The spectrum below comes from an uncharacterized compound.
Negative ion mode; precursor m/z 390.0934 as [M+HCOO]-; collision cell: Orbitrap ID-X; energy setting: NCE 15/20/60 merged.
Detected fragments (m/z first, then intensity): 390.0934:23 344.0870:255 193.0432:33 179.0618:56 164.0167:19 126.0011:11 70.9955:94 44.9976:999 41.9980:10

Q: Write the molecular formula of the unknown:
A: C17H16FN3O2S
Q: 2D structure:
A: Cc1nc(-c2ccco2)sc1CNC(=O)NCc1ccc(F)cc1
